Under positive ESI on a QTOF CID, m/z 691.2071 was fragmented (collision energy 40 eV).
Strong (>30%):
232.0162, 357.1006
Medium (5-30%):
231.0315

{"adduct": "[2M+Na]+", "formula": "C15H18N4O3S", "fragments": "231.0315 C8H8N4NaOS+", "smiles": "Cn1cc(-c2nc(C(=O)NC3(C(=O)O)CCCCC3)cs2)cn1"}
